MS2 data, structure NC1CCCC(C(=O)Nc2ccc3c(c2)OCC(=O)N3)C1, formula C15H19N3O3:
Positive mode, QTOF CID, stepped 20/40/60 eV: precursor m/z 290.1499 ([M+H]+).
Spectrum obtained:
Big peaks (>30%): m/z 290.1521,273.1234,126.1056,126.0915,107.0610,98.0990
Mid-size peaks (5-30%): m/z 163.0515
Small peaks (<5%): m/z 244.0671
CCS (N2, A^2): 200.8
